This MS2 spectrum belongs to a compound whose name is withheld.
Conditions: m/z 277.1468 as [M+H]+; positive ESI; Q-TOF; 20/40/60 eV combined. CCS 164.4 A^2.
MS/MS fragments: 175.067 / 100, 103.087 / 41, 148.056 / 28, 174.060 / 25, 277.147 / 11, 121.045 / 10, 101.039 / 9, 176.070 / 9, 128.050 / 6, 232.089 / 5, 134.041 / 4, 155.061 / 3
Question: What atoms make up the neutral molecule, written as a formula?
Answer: C14H17FN4O
Question: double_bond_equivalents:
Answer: 8
Question: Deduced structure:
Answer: CN(C)CC(=O)NC(c1ccc(F)cc1)c1ncc[nH]1
